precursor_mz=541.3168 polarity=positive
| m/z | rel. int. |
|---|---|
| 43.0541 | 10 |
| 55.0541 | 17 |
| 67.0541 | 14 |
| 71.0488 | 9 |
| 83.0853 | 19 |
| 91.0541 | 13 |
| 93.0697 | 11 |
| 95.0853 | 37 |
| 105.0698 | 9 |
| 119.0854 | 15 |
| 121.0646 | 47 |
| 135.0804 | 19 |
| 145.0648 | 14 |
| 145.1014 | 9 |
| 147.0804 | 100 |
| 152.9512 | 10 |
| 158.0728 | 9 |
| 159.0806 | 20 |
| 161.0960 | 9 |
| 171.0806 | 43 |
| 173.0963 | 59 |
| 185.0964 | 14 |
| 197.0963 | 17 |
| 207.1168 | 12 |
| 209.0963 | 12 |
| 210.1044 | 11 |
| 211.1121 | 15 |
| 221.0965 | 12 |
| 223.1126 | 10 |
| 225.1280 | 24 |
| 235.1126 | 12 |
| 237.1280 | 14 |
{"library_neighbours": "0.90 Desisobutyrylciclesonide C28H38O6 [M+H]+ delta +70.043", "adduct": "[M+H]+", "neutral_mass": "540.3087", "formula": "C32H44O7", "fragments": "225.1280 C16H17O+, 173.0963 C12H13O+, 171.0806 C12H11O+, 159.0806 C11H11O+, 147.0804 C10H11O+, 121.0646 C8H9O+, 95.0853 C7H11+, 83.0853 C6H11+", "instrument": "Orbitrap ID-X", "collision_energy": "NCE 60"}
